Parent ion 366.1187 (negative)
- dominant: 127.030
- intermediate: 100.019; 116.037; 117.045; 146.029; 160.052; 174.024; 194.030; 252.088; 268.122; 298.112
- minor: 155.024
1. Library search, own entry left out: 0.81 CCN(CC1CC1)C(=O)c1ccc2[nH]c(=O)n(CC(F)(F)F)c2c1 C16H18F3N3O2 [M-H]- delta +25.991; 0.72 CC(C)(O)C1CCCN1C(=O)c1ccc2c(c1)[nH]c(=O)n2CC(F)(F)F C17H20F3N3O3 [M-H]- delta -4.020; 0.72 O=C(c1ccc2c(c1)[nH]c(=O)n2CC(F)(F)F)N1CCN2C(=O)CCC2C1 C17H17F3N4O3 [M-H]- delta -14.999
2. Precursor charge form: [M-H]-
3. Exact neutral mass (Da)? 367.1256
4. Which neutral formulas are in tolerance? C11H22FN7O2S2 (-0.2 ppm), C16H16F3N5O2 (+1.0 ppm), C13H25N3O5S2 (+6.6 ppm), C13H20F3N5O2S (-8.2 ppm); 88 CHNOPSFCl formulas within 10 ppm
5. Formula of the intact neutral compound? C16H16F3N5O2
6. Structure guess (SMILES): CC(NC(=O)c1ccc2c(c1)[nH]c(=O)n2CC(F)(F)F)c1cnn(C)c1
7. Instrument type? Bruker timsTOF Pro 2
8. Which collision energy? 60 eV
9. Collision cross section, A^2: 190.7
